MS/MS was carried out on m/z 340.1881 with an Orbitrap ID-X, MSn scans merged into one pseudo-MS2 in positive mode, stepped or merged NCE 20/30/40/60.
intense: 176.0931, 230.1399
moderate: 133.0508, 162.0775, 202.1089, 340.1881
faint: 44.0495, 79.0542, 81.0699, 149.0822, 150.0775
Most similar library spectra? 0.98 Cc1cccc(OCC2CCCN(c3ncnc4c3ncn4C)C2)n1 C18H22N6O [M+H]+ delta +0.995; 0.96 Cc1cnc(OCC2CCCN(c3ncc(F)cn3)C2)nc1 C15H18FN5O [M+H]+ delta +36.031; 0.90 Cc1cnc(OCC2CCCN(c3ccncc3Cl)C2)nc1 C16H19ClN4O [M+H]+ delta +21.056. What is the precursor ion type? [M+H]+. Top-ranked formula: C17H21N7O. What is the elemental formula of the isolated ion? C17H22N7O+. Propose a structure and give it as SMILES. Cc1cnc(OCC2CCCN(c3ncnc4c3cnn4C)C2)nc1.
